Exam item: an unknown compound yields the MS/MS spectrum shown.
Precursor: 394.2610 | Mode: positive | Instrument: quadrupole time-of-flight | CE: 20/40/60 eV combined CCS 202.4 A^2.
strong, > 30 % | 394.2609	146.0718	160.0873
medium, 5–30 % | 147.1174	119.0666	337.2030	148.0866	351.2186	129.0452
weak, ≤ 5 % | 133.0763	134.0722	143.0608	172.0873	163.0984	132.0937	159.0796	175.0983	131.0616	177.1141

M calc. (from [M+H]+): 394.2610 - 1.0073 = 393.2537 Da
There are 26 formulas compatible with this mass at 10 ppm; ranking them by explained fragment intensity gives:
C23H31N5O +2.2 ppm, 86%
C20H32FN5O2 -0.7 ppm, 78%
C20H35N5OS -6.4 ppm, 77%
C21H36N3O2P -2.0 ppm, 72%
Most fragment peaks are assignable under C23H31N5O, so it is kept (+2.2 ppm, RDBE 11).
Working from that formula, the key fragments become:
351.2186 C21H27N4O+, loss of C2H5N
337.2030 C20H25N4O+, loss of C3H7N
160.0873 C9H10N3+, loss of C14H22N2O
148.0866 C8H10N3+, loss of C15H22N2O
147.1174 C11H15+, loss of C12H17N5O
146.0718 C8H8N3+, loss of C15H24N2O
129.0452 C8H5N2+, loss of C15H27N3O
Portions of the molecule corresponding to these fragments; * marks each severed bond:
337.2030 *C(c1ccnc(N)n1)C1(*)CN(C(=O)Cc2ccc(C(C)(C)C)cc2)C1
147.1174 *Cc1ccc(C(C)(C)C)cc1
Output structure Nc1nccc(C2CN(C)CC23CN(C(=O)Cc2ccc(C(C)(C)C)cc2)C3)n1, formula C23H31N5O.
